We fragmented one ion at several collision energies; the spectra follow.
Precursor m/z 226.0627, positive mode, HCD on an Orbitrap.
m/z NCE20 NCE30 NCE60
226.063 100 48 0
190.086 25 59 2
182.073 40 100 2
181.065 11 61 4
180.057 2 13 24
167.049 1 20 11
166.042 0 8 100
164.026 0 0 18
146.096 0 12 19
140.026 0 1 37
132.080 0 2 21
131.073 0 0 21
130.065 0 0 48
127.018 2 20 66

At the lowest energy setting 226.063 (C11H13ClNO2+) is the base peak; at the highest, 166.042 (C9H9ClN+) is.
{"adduct": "[M+H]+", "fragments": "190.086 C11H12NO2+, 182.073 C10H13ClN+, 181.065 C10H12ClN+, 180.057 C10H11ClN+, 167.049 C9H10ClN+, 166.042 C9H9ClN+, 164.026 C9H7ClN+, 146.096 C10H12N+", "formula": "C11H12ClNO2", "smiles": "CC1(C)C(C(=O)O)C1c1ccncc1Cl"}
